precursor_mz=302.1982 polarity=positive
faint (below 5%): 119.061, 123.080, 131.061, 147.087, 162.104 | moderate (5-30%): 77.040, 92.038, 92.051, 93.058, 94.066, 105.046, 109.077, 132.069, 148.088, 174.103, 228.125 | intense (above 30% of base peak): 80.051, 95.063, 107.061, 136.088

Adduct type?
[M+H]+
Formula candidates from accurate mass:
C16H23N5O (+2.2 ppm), C14H28N3O2P (-3.3 ppm), C11H23F4N5 (+6.5 ppm), C15H27NO5 (+6.6 ppm); 10 CHNOPSFCl formulas within 10 ppm
Proposed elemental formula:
C16H23N5O
Rings/DBs:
8
Output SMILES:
COCC1CN(c2ncc(C)c(C)n2)CC1c1cnn(C)c1
Which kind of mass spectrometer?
Bruker timsTOF Pro 2
Collision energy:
60 eV
Collision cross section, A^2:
179.1
